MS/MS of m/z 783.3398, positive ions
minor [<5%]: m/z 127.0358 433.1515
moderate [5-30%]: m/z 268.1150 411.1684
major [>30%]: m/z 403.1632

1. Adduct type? [2M+Na]+
2. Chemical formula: C22H24N2O4
3. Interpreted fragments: 403.1632 C22H24N2NaO4+
4. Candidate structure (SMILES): CC1(C)Cc2cccc(OCC(=O)Nc3cccc(N4CCCC4=O)c3)c2O1
5. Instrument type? Bruker timsTOF Pro 2
6. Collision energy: 40 eV
7. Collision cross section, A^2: 278.6
